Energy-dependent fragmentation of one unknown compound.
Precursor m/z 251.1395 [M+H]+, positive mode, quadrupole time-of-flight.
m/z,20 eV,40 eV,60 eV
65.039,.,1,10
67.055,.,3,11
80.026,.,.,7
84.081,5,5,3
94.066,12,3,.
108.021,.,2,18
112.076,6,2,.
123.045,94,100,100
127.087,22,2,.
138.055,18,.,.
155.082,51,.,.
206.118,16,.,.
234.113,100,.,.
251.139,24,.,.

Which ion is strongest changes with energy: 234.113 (C13H16NO3+) at the low end, 123.045 (C7H7O2+) at the high end.
{"fragments": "234.113 C13H16NO3+; 206.118 C12H16NO2+; 155.082 C7H11N2O2+; 138.055 C7H8NO2+; 127.087 C6H11N2O+; 123.045 C7H7O2+; 108.021 C6H4O2+; 94.066 C6H8N+", "formula": "C13H18N2O3", "smiles": "CCc1ccc(C(=O)N2CCCC(C(N)=O)C2)o1"}
